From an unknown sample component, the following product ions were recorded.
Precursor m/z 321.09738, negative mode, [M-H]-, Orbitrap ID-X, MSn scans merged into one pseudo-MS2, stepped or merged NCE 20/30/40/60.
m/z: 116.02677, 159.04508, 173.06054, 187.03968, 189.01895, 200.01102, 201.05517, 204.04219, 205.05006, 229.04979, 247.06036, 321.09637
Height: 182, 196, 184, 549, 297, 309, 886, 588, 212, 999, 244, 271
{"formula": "C16H18O7", "class": "Organoheterocyclic compounds > Naphthopyrans > Naphthopyranones", "np_class": "Polyketides; Naphthalenes", "smiles": "CC1OC(CCO)CC2(O)C(=O)c3cccc(O)c3C(=O)C12O"}
